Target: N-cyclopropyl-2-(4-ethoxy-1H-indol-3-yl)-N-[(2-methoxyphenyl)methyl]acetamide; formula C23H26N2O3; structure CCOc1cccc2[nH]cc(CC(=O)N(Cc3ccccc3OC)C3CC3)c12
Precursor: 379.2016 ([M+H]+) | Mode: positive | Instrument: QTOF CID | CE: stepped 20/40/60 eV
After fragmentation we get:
<379.202, 43> [C23H27N2O3+]
<294.149, 43>
<178.123, 20> [C11H16NO+]
<174.092, 20> [C11H12NO+]
<146.097, 8> [C10H12N+]
<121.065, 100> [C8H9O+]
<93.070, 11> [C7H9+]
<91.054, 97> [C7H7+]
CCS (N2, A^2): 186.5
